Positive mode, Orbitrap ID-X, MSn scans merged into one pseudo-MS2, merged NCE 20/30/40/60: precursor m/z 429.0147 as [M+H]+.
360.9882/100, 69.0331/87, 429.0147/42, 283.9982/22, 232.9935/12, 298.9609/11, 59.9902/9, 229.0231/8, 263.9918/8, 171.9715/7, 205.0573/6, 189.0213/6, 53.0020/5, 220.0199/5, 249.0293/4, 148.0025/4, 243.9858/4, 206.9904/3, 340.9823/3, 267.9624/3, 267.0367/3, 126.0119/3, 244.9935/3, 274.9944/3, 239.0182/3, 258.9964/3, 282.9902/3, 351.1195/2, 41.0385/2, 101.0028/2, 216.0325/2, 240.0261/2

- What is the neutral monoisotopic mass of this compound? 428.0077
- Which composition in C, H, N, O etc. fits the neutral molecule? C17H12Cl2F2N4OS
- Name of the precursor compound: BMS-3
- SMILES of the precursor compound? O=C(Nc1ncc(-c2cc(C(F)F)nn2-c2c(Cl)cccc2Cl)s1)C1CC1
